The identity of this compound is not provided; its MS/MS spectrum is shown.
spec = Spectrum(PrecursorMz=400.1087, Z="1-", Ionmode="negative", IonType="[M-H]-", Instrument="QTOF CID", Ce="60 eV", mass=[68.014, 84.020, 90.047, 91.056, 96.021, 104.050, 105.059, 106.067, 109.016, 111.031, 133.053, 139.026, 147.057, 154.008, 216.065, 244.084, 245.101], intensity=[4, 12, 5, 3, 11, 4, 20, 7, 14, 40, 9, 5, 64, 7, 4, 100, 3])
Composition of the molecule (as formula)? C18H19N5O4S. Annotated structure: Cc1ccc(S(=O)(=O)N(C)c2ccc(C(=O)NCc3n[nH]c(=O)[nH]3)cc2)cc1.
